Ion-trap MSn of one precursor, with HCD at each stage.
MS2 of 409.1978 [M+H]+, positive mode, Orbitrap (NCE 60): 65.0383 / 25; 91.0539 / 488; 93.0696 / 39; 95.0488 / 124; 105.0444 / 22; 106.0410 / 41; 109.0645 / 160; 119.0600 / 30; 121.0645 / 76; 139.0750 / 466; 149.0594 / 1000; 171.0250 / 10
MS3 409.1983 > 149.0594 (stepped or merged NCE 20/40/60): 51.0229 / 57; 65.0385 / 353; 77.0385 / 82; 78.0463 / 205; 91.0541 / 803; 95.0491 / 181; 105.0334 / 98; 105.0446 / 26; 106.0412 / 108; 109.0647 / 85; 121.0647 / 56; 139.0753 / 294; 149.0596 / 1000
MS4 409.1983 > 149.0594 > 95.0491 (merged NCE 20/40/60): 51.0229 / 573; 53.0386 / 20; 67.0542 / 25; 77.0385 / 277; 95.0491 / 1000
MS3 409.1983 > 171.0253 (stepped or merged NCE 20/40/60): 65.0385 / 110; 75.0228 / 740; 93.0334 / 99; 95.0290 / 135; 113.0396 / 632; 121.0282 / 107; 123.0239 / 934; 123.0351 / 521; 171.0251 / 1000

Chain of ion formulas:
C21H25N6O3+ -(C12H16N6O)-> C9H9O2+ -(C3H2O)-> C6H7O+
- So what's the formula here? C21H24N6O3
- What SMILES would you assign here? COc1cc(C(=O)N2CCN(C(=O)c3nc4nc(C)cc(C)n4n3)CC2)ccc1C
